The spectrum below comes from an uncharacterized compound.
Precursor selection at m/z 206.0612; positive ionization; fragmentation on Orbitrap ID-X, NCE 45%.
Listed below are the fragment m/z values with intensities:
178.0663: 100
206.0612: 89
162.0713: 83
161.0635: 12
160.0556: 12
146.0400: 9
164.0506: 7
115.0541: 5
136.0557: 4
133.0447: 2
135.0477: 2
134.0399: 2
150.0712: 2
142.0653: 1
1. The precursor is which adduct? [M+H]+
2. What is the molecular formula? C11H8FNO2
3. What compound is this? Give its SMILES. Cc1cc(C(=O)O)c2ccc(F)cc2n1
4. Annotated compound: 7-fluoro-2-methylquinoline-4-carboxylic acid
